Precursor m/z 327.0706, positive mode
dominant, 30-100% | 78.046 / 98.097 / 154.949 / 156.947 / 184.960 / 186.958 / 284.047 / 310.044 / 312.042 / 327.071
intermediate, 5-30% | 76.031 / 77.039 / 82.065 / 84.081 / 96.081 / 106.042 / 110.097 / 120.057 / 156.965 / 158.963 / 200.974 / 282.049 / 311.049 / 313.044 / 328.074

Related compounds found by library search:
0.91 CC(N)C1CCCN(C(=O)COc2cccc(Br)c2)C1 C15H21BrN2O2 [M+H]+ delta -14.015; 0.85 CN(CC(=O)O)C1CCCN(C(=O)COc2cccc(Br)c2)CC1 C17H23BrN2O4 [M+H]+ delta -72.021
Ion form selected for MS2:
[M+H]+
Candidate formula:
C14H19BrN2O2
What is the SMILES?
C1(C)CC(N)CCN1C(=O)COc1cccc(Br)c1
Which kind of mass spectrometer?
Bruker timsTOF Pro 2
Which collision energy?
stepped 20/40/60 eV
Collision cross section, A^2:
171.4
